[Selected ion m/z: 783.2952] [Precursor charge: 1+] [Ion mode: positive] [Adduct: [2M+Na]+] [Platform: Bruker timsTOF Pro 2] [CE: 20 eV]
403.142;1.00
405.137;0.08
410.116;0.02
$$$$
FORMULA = C17H24N4O4S
